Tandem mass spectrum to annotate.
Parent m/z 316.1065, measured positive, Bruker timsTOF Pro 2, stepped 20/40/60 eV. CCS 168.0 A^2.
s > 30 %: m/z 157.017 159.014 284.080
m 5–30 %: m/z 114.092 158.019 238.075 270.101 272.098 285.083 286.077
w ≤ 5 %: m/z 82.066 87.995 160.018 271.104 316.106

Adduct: [M+H]+
Formula: C13H18ClN3O4
Smiles: COCC1(C(=O)O)CCCN1C(=O)c1nn(C)c(C)c1Cl
Name: 1-(4-chloro-1,5-dimethyl-1H-pyrazole-3-carbonyl)-2-(methoxymethyl)pyrrolidine-2-carboxylic acid
